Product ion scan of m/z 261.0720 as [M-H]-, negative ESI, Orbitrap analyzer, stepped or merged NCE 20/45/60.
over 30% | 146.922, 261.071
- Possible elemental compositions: C11H19O3PS (+0.1 ppm), C18H11FO (-0.4 ppm), C9H14N2O7 (-3.1 ppm), C21H10 (+3.9 ppm), C8H17F2O5P (+4.2 ppm); 16 CHNOPSFCl formulas within 5 ppm
- Give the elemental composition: C18H11FO
